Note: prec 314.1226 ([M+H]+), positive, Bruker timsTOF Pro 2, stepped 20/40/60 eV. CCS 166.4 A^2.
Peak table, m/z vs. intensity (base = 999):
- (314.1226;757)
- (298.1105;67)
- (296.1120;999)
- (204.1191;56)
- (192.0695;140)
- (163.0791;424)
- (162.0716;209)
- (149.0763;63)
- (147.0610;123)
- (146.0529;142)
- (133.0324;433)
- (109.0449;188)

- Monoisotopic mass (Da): 313.1148
- Write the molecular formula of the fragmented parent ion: C15H21FNO3S+
- Key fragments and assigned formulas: 296.1120 C15H19FNO2S+, 162.0716 C10H9FN+, 146.0529 C10H7F+, 133.0324 C5H9O2S+, 109.0449 C7H6F+
- The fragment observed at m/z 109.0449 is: C7H6F+
- Which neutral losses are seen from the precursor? H2O (water) to 296.1120
- Characteristic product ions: 109.0449 = fluorobenzyl
- Write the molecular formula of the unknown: C15H20FNO3S
- Total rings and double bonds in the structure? 6
- Structural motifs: sulfone; alcohol; tertiary amine; benzene ring; pyrrolidine; aryl fluoride
- Annotated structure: O=S1(=O)CCC(CN2CC(O)CC2c2ccc(F)cc2)C1
